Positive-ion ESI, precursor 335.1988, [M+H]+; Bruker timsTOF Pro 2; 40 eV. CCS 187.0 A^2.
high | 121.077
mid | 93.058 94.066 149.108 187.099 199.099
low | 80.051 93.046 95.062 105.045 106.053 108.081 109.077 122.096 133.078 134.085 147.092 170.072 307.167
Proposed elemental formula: C19H22N6
Report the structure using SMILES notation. Cc1cc(NCc2c(C3CCC3)cnn2C)nc(-c2ccccn2)n1
Which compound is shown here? N-[(4-cyclobutyl-1-methyl-1H-pyrazol-5-yl)methyl]-6-methyl-2-(pyridin-2-yl)pyrimidin-4-amine
